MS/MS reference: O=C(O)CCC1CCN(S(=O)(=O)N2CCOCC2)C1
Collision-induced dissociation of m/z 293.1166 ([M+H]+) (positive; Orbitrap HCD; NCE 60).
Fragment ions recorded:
- WEAK [≤ 5 %]: 55.0541, 57.0571, 58.0649, 81.0697, 88.0754
- MEDIUM [5–30 %]: 80.0492, 84.0441, 86.0598, 126.0911
- STRONG [> 30 %]: 56.0493, 82.0649
